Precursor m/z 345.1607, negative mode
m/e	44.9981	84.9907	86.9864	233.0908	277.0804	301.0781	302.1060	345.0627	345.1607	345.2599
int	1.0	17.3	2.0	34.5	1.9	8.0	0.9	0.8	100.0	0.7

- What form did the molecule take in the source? [M-H]-
- If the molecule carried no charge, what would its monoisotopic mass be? 346.1681
- Composition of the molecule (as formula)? C22H22N2O2
- SMILES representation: CCCOc1cccc(C(=O)Nc2ccc(Cc3ccncc3)cc2)c1
- Which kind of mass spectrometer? Orbitrap ID-X
- Collision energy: NCE 20%
